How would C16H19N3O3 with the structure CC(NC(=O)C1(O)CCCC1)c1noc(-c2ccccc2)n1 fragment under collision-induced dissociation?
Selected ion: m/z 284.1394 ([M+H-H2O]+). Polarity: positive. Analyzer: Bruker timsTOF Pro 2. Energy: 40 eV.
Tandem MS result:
low abundance (<5%): 119.051, 66.044
less abundant (5-30%): 173.071, 109.077, 105.034, 67.055, 65.039
abundant (>30%): 95.049
Ion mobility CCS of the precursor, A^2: 166.1
